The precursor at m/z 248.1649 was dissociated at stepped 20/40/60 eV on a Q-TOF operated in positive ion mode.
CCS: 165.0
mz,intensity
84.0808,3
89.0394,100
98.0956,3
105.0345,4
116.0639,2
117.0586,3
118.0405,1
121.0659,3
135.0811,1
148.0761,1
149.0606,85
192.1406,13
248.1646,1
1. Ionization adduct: [M+H-H2O]+
2. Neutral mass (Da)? 265.1678
3. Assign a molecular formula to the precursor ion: C15H22NO2+
4. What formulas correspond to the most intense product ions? 192.1406 C12H18NO+; 149.0606 C9H9O2+; 89.0394 C7H5+
5. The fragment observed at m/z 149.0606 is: C9H9O2+
6. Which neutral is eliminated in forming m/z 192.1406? C3H4O
7. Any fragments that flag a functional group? 105.0345 = benzoyl
8. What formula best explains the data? C15H23NO3
9. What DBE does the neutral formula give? 5
10. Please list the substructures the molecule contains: amide; alcohol; methoxy; benzene ring
11. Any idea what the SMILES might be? CCN(CC(C)(C)O)C(=O)c1ccc(COC)cc1
